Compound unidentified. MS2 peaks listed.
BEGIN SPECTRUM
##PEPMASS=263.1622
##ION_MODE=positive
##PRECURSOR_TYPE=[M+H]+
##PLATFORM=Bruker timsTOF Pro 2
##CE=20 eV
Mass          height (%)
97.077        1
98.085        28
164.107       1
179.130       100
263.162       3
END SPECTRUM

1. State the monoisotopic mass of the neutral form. 262.1542
2. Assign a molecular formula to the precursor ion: C12H19N6O+
3. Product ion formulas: 179.130 C9H15N4+, 98.085 C5H10N2+
4. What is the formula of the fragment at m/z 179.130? C9H15N4+
5. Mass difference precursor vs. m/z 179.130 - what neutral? C3H4N2O
6. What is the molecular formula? C12H18N6O
7. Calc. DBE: 7
8. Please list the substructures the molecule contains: tertiary amine; piperazine; pyrazole
9. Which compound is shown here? 1-methyl-2-(3-methyl-1,2,4-oxadiazol-5-yl)-4-[(1H-pyrazol-3-yl)methyl]piperazine
10. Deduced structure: Cc1noc(C2CN(Cc3cc[nH]n3)CCN2C)n1
